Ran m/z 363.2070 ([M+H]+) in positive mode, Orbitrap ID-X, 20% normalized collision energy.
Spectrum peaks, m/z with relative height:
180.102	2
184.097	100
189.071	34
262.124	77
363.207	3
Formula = C20H27FN2O3
Smiles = CC1Cc2cc(F)ccc2C(C)N1C(=O)CCC(=O)N1CCC(O)CC1
